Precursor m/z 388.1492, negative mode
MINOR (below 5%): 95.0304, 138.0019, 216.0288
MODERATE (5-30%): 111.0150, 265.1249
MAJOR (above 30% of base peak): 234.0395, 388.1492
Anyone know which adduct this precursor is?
[M-H]-
What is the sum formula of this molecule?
C20H24FN3O2S
MS2 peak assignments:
234.0395 C12H9FNOS-, 138.0019 C6H4NOS-, 111.0150 C5H5NS-
Elucidated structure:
c1(C)cc(NC(=O)c2cccc(F)c2)sc1C(=O)NCCC1CCCNC1
What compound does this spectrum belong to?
5-(3-fluorobenzamido)-3-methyl-N-[2-(piperidin-3-yl)ethyl]thiophene-2-carboxamide
MS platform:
Bruker timsTOF Pro 2
CE:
40 eV
CCS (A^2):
204.7
